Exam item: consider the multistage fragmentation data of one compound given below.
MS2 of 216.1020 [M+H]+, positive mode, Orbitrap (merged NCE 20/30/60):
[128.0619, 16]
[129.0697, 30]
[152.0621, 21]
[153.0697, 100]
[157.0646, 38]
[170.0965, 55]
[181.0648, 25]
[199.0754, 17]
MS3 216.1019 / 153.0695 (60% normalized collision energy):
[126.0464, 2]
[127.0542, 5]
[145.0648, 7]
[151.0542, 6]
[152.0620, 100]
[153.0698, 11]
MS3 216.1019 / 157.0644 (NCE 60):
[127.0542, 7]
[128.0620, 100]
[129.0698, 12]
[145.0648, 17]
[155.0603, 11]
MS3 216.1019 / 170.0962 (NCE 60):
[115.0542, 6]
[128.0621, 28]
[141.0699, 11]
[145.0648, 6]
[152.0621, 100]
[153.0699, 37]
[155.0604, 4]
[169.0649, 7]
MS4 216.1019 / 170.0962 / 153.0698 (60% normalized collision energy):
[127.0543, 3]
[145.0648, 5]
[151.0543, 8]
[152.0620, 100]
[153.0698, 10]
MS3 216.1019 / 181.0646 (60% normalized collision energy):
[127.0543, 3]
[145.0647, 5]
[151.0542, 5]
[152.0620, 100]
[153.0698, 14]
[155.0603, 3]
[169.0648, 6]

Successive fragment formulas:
C13H14NO2+, minus CH5NO2 gives C12H9+
C13H14NO2+, minus C2H5NO gives C11H9O+
C13H14NO2+, minus CH2O2 gives C12H12N+, minus H3N gives C12H9+
C13H14NO2+, minus H5NO gives C13H9O+
FORMULA	C13H13NO2
CLASS	Benzenoids / Naphthalenes
SMILES	NC(Cc1cccc2ccccc12)C(=O)O
